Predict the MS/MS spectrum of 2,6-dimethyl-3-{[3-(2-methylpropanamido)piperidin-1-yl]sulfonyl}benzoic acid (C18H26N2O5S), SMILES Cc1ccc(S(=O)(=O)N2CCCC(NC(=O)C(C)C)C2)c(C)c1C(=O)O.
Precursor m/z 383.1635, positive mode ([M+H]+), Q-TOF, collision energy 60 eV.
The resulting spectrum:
high (> 30 %): 149.061, 131.050, 121.065, 103.055, 93.070, 91.054, 82.065, 77.038
CCS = 187.6
